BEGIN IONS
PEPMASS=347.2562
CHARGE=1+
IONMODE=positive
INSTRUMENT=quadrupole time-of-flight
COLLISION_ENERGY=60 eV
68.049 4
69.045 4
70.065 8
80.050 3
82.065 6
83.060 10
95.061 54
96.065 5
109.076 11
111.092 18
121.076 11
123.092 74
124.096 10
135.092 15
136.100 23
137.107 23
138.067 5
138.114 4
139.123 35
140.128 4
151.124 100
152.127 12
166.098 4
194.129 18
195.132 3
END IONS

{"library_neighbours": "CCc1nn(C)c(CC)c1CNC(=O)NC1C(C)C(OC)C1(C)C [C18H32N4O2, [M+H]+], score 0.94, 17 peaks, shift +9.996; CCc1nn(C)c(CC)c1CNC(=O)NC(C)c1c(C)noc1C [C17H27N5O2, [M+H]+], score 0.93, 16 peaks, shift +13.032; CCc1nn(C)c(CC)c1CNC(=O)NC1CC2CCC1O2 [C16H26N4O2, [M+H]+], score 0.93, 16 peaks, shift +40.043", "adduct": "[M+H]+", "candidate_formulas": "C18H30N6O (+2.4 ppm), C17H35ClN4O (-2.9 ppm), C19H35FO4 (-8.7 ppm); 14 CHNOPSFCl formulas within 10 ppm", "formula": "C18H30N6O", "groups": "urea, pyrazole", "smiles": "CCc1nn(C)c(CC)c1CNC(=O)NC(C)c1cnn(C(C)C)c1"}
